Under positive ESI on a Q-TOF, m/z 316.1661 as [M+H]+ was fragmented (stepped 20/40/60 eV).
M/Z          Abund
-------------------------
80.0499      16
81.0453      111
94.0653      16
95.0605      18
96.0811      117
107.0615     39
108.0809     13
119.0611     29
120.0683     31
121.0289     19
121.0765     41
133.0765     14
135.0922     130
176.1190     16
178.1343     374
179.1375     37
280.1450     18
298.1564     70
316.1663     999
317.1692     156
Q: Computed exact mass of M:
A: 315.1583
Q: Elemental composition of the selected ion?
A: C17H22N3O3+
Q: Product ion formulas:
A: 178.1343 C10H16N3+, 135.0922 C8H11N2+, 96.0811 C6H10N+
Q: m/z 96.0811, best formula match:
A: C6H10N+
Q: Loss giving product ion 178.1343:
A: C7H6O3
Q: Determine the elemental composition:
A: C17H21N3O3
Q: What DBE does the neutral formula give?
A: 9
Q: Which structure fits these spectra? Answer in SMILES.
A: c1ccc(OCCN2CCCC(c3ccn[nH]3)C2)c(C(=O)O)c1
